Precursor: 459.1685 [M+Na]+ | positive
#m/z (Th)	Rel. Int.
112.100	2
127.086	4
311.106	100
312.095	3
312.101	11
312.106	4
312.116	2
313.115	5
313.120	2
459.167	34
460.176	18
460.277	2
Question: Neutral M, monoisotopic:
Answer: 436.1780
Question: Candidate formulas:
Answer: C20H28N4O5S (+2.8 ppm), C18H30F2N4O2S2 (+3.3 ppm), C22H32ClF3OS (-5.0 ppm); 186 CHNOPSFCl formulas within 10 ppm
Question: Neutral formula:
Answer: C20H28N4O5S
Question: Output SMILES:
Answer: CC(C)(C)c1nc(CN2CCCN(S(=O)(=O)c3ccc4c(c3)OCCO4)CC2)no1
Question: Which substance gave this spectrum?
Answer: 1-[(5-tert-butyl-1,2,4-oxadiazol-3-yl)methyl]-4-(2,3-dihydro-1,4-benzodioxine-6-sulfonyl)-1,4-diazepane
Question: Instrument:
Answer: Bruker timsTOF Pro 2
Question: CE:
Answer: 20 eV
Question: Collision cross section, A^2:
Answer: 211.4
